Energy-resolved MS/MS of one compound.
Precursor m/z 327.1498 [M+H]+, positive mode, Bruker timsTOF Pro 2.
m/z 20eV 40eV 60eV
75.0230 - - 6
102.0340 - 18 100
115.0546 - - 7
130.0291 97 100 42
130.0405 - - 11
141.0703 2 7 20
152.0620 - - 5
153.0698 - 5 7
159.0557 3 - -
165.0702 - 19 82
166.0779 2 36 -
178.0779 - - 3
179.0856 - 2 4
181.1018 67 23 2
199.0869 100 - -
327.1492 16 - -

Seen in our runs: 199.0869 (C12H11N2O+) tops the low-energy scan, 102.0340 (C7H4N+) tops the high-energy scan.
{"fragments": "199.0869 C12H11N2O+; 181.1018 C14H13+; 166.0779 C13H10+; 165.0702 C13H9+; 141.0703 C11H9+; 130.0405 C9H6O+; 130.0291 C8H4NO+; 102.0340 C7H4N+", "formula": "C22H18N2O", "name": "3-[2-(naphthalen-1-yl)pyrrolidine-1-carbonyl]benzonitrile", "smiles": "N#Cc1cccc(C(=O)N2CCCC2c2cccc3ccccc23)c1"}
